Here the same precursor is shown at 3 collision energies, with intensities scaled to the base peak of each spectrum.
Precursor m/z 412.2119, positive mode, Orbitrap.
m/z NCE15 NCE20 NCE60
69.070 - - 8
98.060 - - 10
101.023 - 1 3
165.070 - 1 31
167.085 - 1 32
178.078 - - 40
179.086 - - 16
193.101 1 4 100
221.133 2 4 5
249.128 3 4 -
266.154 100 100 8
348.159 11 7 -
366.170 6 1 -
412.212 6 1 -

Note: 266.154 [C18H20NO+] is the top peak at low CE, replaced by 193.101 [C15H13+] once the energy is high.
- Adduct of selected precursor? [M+H]+
- Molecular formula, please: C24H29NO5
- Likely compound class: Benzene and substituted derivatives / Biphenyls and derivatives
- Translate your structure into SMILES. CCOC(=O)C(C)CC(Cc1ccc(-c2ccccc2)cc1)NC(=O)CCC(=O)O
- Proposed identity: Sacubitril
